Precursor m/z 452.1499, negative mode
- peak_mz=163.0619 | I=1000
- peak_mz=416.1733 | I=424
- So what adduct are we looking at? [M+Cl]-
- What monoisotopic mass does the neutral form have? 417.1801
- Formula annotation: C23H23N5O3
- Can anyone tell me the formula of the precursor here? C23H23ClN5O3-
- Which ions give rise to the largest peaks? 416.1733 C23H22N5O3-, 163.0619 C7H7N4O-
- Substructures: methoxy; urea; benzene ring; furan
- Give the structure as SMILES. COc1ccc(C(NC(=O)NCc2nc(-c3ccco3)n[nH]2)c2ccc(C)cc2)cc1
- Which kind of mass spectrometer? Orbitrap ID-X
- CE: stepped or merged NCE 15/20/60
